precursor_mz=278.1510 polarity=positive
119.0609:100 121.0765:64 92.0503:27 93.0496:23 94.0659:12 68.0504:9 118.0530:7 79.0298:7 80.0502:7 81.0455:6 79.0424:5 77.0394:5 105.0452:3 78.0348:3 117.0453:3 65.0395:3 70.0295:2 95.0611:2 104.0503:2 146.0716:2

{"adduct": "[M+H]+", "formula": "C14H19N3O3", "fragments": "121.0765 C7H9N2+; 119.0609 C7H7N2+; 118.0530 C7H6N2+; 94.0659 C6H8N+; 92.0503 C6H6N+; 80.0502 C5H6N+; 79.0298 C4H3N2+; 68.0504 C4H6N+", "rdbe": "7", "smiles": "C(=O)(c1ccnc(C2CC2)n1)N(CCC(=O)O)C(C)C", "instrument": "Bruker timsTOF Pro 2", "collision_energy": "60 eV", "ccs": "166.1"}
